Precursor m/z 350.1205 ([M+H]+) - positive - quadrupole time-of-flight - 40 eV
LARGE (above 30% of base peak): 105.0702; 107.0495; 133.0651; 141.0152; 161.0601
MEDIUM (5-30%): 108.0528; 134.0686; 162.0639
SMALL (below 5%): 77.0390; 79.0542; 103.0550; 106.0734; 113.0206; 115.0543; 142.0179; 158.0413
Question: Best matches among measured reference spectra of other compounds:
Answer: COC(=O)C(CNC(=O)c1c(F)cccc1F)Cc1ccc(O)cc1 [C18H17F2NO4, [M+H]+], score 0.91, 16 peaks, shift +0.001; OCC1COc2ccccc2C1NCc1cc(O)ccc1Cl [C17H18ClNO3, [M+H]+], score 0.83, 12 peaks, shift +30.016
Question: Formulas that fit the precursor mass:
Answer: C18H17F2NO4 (+1.9 ppm), C14H19N7S2 (-3.2 ppm), C14H16FN7OS (+3.2 ppm), C16H14F3N5O (-5.2 ppm), C14H24NO5PS (+5.6 ppm); 83 CHNOPSFCl formulas within 10 ppm
Question: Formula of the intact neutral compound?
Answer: C18H17F2NO4
Question: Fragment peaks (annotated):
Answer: 161.0601 C10H9O2+, 133.0651 C9H9O+, 107.0495 C7H7O+
Question: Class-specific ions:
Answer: 107.0495 = hydroxybenzyl, 77.0390 = phenyl
Question: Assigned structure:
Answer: COC(=O)C(CNC(=O)c1ccc(F)c(F)c1)Cc1ccc(O)cc1
